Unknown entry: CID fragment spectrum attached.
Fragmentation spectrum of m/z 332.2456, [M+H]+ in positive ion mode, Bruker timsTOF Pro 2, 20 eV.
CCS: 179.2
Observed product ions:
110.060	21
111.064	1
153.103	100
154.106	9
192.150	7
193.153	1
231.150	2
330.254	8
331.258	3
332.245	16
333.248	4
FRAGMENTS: 192.150 C11H18N3+; 153.103 C8H13N2O+; 110.060 C6H8NO+
FORMULA: C18H29N5O
GROUPS: tertiary amine, piperidine, pyrazole
SMILES: N(C)(Cc1nc(C)c(C)o1)CC1CCCN(C)C1c1cnn(C)c1
